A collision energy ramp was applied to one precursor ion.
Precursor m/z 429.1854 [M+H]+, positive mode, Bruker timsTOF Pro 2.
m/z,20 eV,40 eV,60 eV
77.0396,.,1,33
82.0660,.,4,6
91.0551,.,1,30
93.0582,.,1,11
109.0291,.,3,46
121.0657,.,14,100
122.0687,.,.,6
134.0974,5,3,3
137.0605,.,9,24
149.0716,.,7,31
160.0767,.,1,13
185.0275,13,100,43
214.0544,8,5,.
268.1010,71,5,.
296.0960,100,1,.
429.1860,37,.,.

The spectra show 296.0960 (C14H18NO4S+) as the strongest signal at low energy, with 121.0657 (C8H9O+) taking its place at high energy.
Question: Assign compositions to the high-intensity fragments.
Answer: 296.0960 C14H18NO4S+, 268.1010 C13H18NO3S+, 185.0275 C8H9O3S+, 160.0767 C10H10NO+, 121.0657 C8H9O+, 93.0582 C6H7N+, 91.0551 C7H7+, 77.0396 C6H5+
Question: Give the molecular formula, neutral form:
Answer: C23H28N2O4S
Question: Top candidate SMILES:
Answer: C=CCN(C(=O)C1CCN(S(=O)(=O)c2ccc(OCC)cc2)CC1)c1ccccc1
